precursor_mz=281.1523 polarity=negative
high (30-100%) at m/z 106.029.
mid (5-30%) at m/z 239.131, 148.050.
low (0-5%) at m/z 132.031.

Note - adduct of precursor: [M-H]-. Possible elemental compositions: C15H18N6 (+1.0 ppm), C14H22F4O (-3.9 ppm), C12H24F2N2OS (+6.5 ppm), C11H24ClFN4O (-9.5 ppm); 19 CHNOPSFCl formulas within 10 ppm. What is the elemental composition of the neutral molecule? C15H18N6. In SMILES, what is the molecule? CC(C)c1cccc(Cn2cnc3c(N)nc(N)nc32)c1. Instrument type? Bruker timsTOF Pro 2. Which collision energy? 40 eV. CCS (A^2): 170.0.
